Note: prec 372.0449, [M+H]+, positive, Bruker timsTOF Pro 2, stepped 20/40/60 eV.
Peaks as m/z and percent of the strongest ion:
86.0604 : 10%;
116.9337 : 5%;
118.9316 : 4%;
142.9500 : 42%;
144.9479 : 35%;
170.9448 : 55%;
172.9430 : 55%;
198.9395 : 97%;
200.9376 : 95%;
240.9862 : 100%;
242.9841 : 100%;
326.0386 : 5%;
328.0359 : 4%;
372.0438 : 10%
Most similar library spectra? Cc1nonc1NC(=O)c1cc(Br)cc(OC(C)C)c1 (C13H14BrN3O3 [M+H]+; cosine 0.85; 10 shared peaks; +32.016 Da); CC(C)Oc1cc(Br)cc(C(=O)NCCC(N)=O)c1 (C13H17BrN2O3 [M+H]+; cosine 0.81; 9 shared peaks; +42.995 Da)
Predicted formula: C15H18BrNO5
Assign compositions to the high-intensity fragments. 240.9862 C10H10BrO2+, 198.9395 C7H4BrO2+, 170.9448 C6H4BrO+
Moieties: carboxylic acid, amide, benzene ring, morpholine, aryl bromide
Any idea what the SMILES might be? CC(C)Oc1cc(Br)cc(C(=O)N2CCOCC2C(=O)O)c1
